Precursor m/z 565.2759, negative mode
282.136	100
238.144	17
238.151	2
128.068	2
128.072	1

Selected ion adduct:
[2M-H]-
Which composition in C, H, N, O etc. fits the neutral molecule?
C14H21NO5
Translate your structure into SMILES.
O=C(COCC1CC1)N1CC2COCCC2(C(=O)O)C1
Which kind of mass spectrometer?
Bruker timsTOF Pro 2
Energy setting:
40 eV
CCS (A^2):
236.1
